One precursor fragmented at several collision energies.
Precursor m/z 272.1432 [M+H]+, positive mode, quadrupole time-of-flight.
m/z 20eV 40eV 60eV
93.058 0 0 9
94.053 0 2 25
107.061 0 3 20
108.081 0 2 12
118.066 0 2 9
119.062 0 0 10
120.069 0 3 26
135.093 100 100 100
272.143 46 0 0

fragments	135.093 C8H11N2+, 120.069 C7H8N2+, 107.061 C6H7N2+, 94.053 C5H6N2+
formula	C12H21N3O2S
smiles	CCCCS(=O)(=O)NCc1cn2c(n1)CCCC2
